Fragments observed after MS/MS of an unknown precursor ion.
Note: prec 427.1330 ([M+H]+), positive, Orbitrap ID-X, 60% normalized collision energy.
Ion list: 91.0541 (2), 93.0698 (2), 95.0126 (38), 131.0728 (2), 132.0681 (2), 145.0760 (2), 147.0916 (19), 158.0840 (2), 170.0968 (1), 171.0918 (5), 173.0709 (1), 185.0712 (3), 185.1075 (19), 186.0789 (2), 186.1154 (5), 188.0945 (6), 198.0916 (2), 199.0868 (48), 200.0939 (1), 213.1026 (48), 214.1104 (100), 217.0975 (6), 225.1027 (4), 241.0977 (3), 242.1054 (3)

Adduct [M+H]+ -> M = 427.1330 - 1.0073 = 426.1257 Da
Accurate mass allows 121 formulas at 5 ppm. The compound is C22H22N2O5S (+1.8 ppm, 13 rings plus double bonds).
Fragment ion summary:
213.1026 C13H13N2O+, loss of C9H10O4S
199.0868 C12H11N2O+, loss of C10H12O4S
185.1075 C12H13N2+, loss of C10H10O5S
147.0916 C9H11N2+, loss of C13H12O5S
95.0126 C5H3O2+, loss of C17H20N2O3S
Product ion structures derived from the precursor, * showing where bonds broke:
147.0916 *Nc1ccc2c(c1)N(*)CCC2
95.0126 *C(=O)c1ccco1
So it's COc1ccc(C)cc1S(=O)(=O)Nc1ccc2c(c1)N(C(=O)c1ccco1)CCC2, which fits C22H22N2O5S.
